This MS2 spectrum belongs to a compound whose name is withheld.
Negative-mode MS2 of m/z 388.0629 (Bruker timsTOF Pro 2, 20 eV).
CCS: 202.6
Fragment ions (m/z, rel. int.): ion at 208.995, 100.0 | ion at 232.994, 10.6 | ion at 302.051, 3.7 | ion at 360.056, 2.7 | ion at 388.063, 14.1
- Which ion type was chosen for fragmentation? [M-H]-
- Identify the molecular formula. C17H16ClN5O2S
- What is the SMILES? CC1(Cn2cc(C(=O)Nc3nc(-c4ccccc4Cl)cs3)nn2)COC1
- Name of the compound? N-[4-(2-chlorophenyl)-1,3-thiazol-2-yl]-1-[(3-methyloxetan-3-yl)methyl]-1H-1,2,3-triazole-4-carboxamide
